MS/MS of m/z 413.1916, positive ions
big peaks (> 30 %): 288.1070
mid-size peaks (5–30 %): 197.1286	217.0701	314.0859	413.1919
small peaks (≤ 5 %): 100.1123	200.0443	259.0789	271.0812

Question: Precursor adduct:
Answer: [M+H]+
Question: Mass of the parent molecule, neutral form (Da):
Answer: 412.1835
Question: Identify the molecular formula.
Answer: C18H23F3N6O2
Question: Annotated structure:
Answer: c12ccc(C(F)(F)F)cn1c(CNC(=O)CCNC(=O)NC1CCCCC1)nn2
Question: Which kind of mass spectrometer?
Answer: Bruker timsTOF Pro 2
Question: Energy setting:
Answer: 20 eV
Question: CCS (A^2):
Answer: 196.8
